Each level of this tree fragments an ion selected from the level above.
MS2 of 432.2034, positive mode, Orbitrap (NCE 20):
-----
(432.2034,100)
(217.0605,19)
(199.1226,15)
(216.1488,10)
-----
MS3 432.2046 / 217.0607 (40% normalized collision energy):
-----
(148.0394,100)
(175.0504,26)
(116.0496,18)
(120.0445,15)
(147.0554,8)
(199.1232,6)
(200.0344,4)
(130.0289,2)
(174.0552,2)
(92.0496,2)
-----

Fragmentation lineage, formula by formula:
C24H26N5O3+, minus C13H17N3 gives C11H9N2O3+
- How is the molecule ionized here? [M+H]+
- Suggest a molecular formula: C24H25N5O3
- Candidate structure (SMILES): N#Cc1ccc(CN2CCC(NC(=O)CC3NC(=O)c4ccccc4NC3=O)CC2)cc1
